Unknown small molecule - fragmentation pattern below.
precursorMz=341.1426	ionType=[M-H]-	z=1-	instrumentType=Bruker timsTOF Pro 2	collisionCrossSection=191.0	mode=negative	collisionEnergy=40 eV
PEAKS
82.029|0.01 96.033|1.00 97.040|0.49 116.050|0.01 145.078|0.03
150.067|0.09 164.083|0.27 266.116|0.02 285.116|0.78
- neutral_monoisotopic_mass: 342.1492
- What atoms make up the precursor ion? C18H18FN4O2-
- Write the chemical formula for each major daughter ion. 285.116 C15H14FN4O-, 164.083 C8H10N3O-, 150.067 C7H8N3O-, 97.040 C4H5N2O-, 96.033 C4H4N2O-
- Which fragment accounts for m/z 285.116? C15H14FN4O-
- What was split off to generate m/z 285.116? C3H4O
- Empirical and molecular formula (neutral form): C18H19FN4O2
- Calculate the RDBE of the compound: 11
- Which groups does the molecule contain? amide; tertiary amine; nitrile; benzene ring; piperidine; aryl fluoride
- Identify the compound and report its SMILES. Cc1cc(NC(=O)C2CCN(Cc3ccc(C#N)cc3F)CC2)no1
